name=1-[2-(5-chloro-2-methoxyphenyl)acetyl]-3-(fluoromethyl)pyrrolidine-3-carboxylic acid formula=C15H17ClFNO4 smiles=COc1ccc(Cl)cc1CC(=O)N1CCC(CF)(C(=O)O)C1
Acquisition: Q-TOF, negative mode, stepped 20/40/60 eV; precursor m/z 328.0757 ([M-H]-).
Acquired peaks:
peaks:
- [328.0757, 30]
- [308.0692, 69]
- [264.0798, 1000]
- [249.0561, 309]
- [232.0534, 200]
- [196.0770, 23]
- [166.9905, 346]
- [146.0625, 41]
- [140.0033, 106]
Collision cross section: 173.6
